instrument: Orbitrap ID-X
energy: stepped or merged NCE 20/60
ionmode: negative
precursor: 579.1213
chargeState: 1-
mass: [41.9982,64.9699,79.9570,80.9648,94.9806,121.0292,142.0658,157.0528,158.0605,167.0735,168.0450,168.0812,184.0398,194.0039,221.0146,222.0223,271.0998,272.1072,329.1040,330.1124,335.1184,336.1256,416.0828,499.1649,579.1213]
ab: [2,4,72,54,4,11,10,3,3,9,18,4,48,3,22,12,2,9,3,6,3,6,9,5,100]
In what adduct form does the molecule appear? [M-H]-. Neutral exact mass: 580.1304. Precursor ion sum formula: C32H23N2O7S-. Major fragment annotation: 272.1072 C19H14NO-, 222.0223 C10H8NO3S-, 221.0146 C10H7NO3S-, 168.0450 C11H6NO-, 142.0658 C10H8N-, 121.0292 C7H5O2-, 80.9648 HO3S-, 79.9570 O3S-. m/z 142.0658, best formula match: C10H8N-. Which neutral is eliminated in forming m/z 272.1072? C13H9NO6S. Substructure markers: 79.9570 = SO3 radical anion. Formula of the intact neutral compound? C32H24N2O7S. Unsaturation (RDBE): 22. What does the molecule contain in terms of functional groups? ester, amide, methoxy, sulfonic acid, benzene ring. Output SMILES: COC(=O)c1ccc(C(=O)Nc2ccc(-c3ccc(C(=O)Nc4cccc5cccc(S(=O)(=O)O)c45)cc3)cc2)cc1. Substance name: DRI-C21045.
